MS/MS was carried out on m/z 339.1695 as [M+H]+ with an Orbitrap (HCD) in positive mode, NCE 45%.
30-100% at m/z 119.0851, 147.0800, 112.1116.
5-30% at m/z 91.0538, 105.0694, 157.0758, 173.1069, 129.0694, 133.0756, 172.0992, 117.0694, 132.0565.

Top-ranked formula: C20H22N2O3. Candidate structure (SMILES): c12ccccc1nc(C)n2CC(COc1cccc(C)c1)OC(C)=O.
